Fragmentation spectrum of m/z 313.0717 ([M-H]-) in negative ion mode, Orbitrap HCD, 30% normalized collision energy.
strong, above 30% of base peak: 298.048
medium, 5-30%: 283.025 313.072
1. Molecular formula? C17H14O6
2. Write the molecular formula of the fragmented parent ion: C17H13O6-
3. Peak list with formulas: 298.048 C16H10O6-, 283.025 C15H7O6-
4. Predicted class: Phenylpropanoids and polyketides / Flavonoids
5. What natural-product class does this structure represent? Shikimates and Phenylpropanoids; Flavonoids; Flavones
6. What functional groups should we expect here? phenol; methoxy; benzene ring
7. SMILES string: COc1ccc(-c2cc(=O)c3c(O)c(OC)c(O)cc3o2)cc1
8. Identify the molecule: Pectolinarigenin
9. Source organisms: Cirsium japonicum, Millingtonia hortensis and others
